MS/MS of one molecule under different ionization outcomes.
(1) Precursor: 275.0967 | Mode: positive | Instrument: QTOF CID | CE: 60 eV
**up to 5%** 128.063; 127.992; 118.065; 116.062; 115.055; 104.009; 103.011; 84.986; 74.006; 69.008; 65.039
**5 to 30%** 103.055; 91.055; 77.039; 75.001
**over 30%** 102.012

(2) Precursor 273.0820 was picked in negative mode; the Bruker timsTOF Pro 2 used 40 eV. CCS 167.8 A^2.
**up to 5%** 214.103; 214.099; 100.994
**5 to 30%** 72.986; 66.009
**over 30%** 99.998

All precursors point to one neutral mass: 274.0894 from 275.0967 as [M+H]+, 274.0893 from 273.0820 as [M-H]-.
Anyone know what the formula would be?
C13H14N4OS
What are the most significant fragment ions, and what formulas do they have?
from the [M+H]+ precursor, 103.055 C8H7+; 102.012 C2H4N3S+; 91.055 C7H7+; 84.986 C2HN2S+; 77.039 C6H5+
Structure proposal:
O=C(NCC1(c2ccccc2)CC1)Nc1nncs1
